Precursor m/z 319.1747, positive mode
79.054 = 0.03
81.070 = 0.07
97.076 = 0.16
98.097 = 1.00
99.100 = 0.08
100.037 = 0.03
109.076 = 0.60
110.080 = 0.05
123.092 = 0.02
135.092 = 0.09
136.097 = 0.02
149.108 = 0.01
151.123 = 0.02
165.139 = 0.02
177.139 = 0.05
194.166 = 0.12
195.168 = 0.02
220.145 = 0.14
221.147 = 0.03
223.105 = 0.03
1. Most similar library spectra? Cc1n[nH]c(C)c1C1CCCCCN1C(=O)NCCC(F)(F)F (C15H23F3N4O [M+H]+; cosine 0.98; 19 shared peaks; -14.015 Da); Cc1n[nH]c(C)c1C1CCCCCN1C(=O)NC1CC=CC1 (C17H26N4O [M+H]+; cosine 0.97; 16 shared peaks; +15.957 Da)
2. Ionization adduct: [M+H]+
3. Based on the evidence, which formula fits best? C14H21F3N4O
4. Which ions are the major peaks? 220.145 C12H18N3O+, 177.139 C11H17N2+, 135.092 C8H11N2+, 109.076 C6H9N2+, 100.037 C2H5F3N+, 98.097 C6H12N+, 97.076 C5H9N2+, 81.070 C6H9+
5. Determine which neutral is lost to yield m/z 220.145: C2H4F3N
6. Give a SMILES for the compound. Cc1n[nH]c(C)c1C1CCCCCN1C(=O)NCC(F)(F)F
7. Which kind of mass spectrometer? Bruker timsTOF Pro 2
8. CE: 40 eV
9. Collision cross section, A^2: 173.0
